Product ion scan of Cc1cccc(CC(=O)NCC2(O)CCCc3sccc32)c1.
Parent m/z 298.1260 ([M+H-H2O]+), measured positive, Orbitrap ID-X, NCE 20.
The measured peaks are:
major [30-100%] at m/z 166.0685,298.1263.
moderate [5-30%] at m/z 105.0698,149.0419.
minor [0-5%] at m/z 150.0913.
